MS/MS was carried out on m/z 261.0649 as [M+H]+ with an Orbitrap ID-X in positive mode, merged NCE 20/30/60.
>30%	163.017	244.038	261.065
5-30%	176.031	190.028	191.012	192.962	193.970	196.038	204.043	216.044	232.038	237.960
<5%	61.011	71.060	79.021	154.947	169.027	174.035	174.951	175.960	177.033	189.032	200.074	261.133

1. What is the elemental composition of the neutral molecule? C11H8F4N2O
2. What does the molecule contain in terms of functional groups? primary amine, benzene ring, trifluoromethyl, aryl fluoride
3. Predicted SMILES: NCc1cc(-c2ccc(F)c(C(F)(F)F)c2)no1
